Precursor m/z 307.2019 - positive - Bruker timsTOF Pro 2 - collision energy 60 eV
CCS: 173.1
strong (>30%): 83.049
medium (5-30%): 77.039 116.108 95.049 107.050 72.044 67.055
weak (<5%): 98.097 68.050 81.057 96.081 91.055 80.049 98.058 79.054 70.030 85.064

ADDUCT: [M+H]+
NEUTRAL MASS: 306.1943
PRECURSOR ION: C17H27N2O3+
FRAGMENTS: 116.108 C6H14NO+; 107.050 C7H7O+; 95.049 C6H7O+; 83.049 C5H7O+; 77.039 C6H5+
DIAGNOSTIC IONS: 77.039 = phenyl
FORMULA: C17H26N2O3
RDBE: 6
GROUPS: urea, benzene ring
SMILES: CC(NC(=O)N(C)CC1CCOC1)C(C)Oc1ccccc1
